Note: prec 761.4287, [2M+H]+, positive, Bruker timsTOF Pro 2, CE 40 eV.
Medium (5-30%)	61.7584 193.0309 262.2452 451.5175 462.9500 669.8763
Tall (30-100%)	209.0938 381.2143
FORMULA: C23H28N2O3
FRAGMENTS: 209.0938 C10H13N2O3+
RDBE: 11
GROUPS: amide; benzene ring
SMILES: O=C(c1coc(C2CCOCC2)n1)N1CC2(CCCCC2)C1c1ccccc1
